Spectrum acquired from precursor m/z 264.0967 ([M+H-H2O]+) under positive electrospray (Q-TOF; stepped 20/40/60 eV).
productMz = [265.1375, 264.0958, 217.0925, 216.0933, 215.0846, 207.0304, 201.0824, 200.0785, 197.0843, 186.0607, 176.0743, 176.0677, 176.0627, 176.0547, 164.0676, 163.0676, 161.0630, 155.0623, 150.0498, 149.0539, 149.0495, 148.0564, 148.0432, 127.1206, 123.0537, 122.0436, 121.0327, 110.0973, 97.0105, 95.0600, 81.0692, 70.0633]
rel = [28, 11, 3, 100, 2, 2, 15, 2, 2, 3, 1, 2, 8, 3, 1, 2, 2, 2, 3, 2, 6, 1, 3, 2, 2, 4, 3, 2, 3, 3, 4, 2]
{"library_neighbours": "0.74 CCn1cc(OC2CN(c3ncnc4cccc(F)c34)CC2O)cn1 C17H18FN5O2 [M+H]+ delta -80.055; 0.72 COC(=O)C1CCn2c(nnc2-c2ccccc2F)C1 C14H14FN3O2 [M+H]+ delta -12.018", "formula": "C13H16FN3OS", "precursor_ion": "C13H15FN3S+", "fragments": "216.0933 C12H11FN3+, 201.0824 C12H10FN2+, 176.0627 C9H7FN3+", "smiles": "c1(NCC(C)(O)CSC)ncnc2ccc(F)cc12", "name": "1-[(6-fluoroquinazolin-4-yl)amino]-2-methyl-3-(methylsulfanyl)propan-2-ol"}
